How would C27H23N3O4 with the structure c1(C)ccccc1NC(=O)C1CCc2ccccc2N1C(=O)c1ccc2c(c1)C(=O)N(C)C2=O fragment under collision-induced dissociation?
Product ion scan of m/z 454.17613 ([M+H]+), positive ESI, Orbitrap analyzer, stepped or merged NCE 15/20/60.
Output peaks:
103.01754, 0.24 = C7H3O+
132.08047, 0.03 = C9H10N+
160.03903, 0.06 = C9H6NO2+
178.04973, 0.12
188.03406, 1.00 = C10H6NO3+
319.10765, 0.46 = C19H15N2O3+
347.10264, 0.25 = C20H15N2O4+
